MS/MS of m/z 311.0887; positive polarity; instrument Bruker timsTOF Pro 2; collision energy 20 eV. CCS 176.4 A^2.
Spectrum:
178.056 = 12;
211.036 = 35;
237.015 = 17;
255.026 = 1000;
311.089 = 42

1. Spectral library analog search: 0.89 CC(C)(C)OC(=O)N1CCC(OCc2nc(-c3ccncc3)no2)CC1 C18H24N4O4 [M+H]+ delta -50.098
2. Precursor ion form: [M+H]+
3. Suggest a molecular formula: C14H18N2O2S2
4. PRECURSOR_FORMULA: C14H19N2O2S2+
5. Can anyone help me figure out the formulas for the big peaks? 255.026 C10H11N2O2S2+, 211.036 C9H11N2S2+
6. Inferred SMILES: Cc1sc2ncnc(SCC(=O)OC(C)(C)C)c2c1C
